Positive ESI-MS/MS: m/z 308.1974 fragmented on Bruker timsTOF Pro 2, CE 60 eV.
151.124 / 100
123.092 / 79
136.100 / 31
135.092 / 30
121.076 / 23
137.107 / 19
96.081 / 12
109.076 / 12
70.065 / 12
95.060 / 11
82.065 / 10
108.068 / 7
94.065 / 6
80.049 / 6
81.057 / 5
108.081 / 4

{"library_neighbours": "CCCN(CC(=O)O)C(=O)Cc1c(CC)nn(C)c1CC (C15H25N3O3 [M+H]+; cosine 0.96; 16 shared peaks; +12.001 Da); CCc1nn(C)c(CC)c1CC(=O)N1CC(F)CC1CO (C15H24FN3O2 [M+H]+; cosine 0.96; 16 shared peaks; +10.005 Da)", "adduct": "[M+H]+", "candidate_formulas": "C9H25N9OS (-0.5 ppm), C16H25N3O3 (+1.7 ppm), C10H26N7O2P (+5.1 ppm), C14H22FN7 (-6.3 ppm); 14 CHNOPSFCl formulas within 10 ppm", "formula": "C16H25N3O3", "precursor_ion": "C16H26N3O3+", "rdbe": "6", "groups": "carboxylic acid, amide, pyrrolidine, pyrazole", "smiles": "CCc1nn(C)c(CC)c1CC(=O)N1CC(C)C(C(=O)O)C1"}
